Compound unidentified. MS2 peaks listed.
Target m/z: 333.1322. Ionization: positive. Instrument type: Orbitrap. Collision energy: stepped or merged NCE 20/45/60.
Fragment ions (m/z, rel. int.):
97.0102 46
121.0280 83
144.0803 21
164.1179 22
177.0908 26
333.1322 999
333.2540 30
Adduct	[M+Na]+
Formula	C17H18N4O2
Smiles	c1ccnn(CCNC(=O)Cc2cn(C)c3ccccc23)c1=O
